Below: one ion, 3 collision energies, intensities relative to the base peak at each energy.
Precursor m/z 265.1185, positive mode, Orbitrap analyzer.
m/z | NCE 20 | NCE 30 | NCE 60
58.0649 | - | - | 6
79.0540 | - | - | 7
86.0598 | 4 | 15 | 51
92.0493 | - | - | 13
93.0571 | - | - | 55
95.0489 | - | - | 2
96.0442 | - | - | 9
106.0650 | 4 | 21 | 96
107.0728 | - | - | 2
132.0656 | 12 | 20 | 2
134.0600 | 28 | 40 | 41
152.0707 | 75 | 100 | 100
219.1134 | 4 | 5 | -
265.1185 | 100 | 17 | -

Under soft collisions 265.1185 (C13H17N2O4+) leads; under hard collisions 152.0707 (C8H10NO2+) leads.
Q: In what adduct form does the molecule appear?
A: [M+H]+
Q: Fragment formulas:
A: 152.0707 C8H10NO2+, 134.0600 C8H8NO+, 132.0656 C5H10NO3+, 106.0650 C7H8N+, 93.0571 C6H7N+, 92.0493 C6H6N+, 86.0598 C4H8NO+
Q: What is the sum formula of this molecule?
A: C13H16N2O4
Q: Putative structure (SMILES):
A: n1cccc(CCC(=O)N2CCOCC2C(=O)O)c1
